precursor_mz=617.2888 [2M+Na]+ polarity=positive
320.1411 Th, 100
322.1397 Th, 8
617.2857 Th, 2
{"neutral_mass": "297.1511", "formula": "C14H23N3O2S", "instrument": "Bruker timsTOF Pro 2", "collision_energy": "20 eV", "ccs": "243.4"}
